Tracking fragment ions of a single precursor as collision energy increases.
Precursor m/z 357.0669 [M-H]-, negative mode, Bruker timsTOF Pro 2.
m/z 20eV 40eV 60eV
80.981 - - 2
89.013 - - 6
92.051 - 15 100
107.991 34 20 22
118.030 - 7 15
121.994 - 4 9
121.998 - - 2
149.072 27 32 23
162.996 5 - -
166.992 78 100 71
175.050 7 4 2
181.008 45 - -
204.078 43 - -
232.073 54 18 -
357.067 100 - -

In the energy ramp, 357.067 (C16H13N4O4S-) starts as the base peak and 92.051 (C6H6N-) ends as it.
Q: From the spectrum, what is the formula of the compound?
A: C16H14N4O4S
Q: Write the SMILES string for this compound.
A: CNC(=O)c1ccc(NC(=O)Cn2c(-c3cccs3)noc2=O)cc1
